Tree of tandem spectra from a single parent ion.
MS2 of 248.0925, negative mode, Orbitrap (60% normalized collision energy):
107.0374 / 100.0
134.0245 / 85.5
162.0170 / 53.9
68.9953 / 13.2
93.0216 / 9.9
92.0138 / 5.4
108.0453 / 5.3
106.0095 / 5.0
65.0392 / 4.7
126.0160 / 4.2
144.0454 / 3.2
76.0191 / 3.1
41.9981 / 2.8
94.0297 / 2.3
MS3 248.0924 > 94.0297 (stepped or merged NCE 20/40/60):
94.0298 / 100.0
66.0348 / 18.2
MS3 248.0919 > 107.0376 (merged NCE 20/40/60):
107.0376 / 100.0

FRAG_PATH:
C13H14NO4- -(C8H10O3)-> C5H4NO-
C13H14NO4- -(C7H9O3)-> C6H5NO-
Ion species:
[M-H]-
What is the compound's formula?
C13H15NO4
Candidate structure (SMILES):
COc1ccccc1N1CC(C(=O)O)CCC1=O
